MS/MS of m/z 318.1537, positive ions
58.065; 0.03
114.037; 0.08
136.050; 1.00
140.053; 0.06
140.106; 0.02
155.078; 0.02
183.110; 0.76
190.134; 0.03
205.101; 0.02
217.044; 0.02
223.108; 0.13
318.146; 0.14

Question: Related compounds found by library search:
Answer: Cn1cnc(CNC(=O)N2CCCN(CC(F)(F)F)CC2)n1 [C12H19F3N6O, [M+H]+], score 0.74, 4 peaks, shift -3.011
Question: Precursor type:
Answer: [M+H]+
Question: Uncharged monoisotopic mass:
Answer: 317.1463
Question: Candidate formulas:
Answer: C13H18F3N5O (+0.2 ppm), C15H24FNO3S (+1.0 ppm), C12H22F3NO5 (+4.5 ppm), C10H20ClN9O (-4.8 ppm); 18 CHNOPSFCl formulas within 5 ppm
Question: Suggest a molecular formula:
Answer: C13H18F3N5O
Question: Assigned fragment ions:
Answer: 183.110 C7H14F3N2+, 136.050 C6H6N3O+
Question: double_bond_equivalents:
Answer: 6
Question: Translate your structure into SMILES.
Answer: Cc1nccc(NC(=O)N2CCCN(CC(F)(F)F)CC2)n1
Question: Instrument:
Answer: Orbitrap ID-X
Question: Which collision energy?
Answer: NCE 30%
